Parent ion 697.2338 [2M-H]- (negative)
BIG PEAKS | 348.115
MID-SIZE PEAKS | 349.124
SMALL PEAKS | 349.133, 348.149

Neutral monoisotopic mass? 349.1209. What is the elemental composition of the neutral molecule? C15H19N5O3S. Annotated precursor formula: C30H37N10O6S2-. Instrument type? Bruker timsTOF Pro 2. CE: 20 eV. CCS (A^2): 243.9.
